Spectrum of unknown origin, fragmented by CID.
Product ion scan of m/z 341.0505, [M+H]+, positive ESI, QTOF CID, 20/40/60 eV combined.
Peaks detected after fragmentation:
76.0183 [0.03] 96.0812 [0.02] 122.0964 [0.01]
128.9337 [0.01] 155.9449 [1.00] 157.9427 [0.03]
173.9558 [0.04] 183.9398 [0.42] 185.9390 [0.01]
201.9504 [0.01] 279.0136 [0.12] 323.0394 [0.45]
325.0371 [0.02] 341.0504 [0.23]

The [M+H]+ assignment implies a neutral mass of 341.0505 - 1.0073 = 340.0432 Da.
The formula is C14H17BrN2O3 (+2.8 ppm, RDBE 7).
Given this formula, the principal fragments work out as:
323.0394 C14H16BrN2O2+, loss of water (H2O)
279.0136 C12H12BrN2O+, loss of C2H6O2
183.9398 C6H3BrNO+, loss of C8H15NO2
155.9449 C5H3BrN+, loss of C9H15NO3
76.0183 C5H2N+, loss of C9H16BrNO3
Annotated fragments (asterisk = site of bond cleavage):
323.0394 *C(=O)CCC1CCCN(C(=O)c2ccc(Br)cn2)C1
279.0136 *CC1CCCN(C(=O)c2ccc(Br)cn2)C1
183.9398 *C(=O)c1ccc(Br)cn1
155.9449 *c1ccc(Br)cn1
Assigned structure C1(CCC(=O)O)CCCN(C(=O)c2ccc(Br)cn2)C1; molecular formula C14H17BrN2O3.
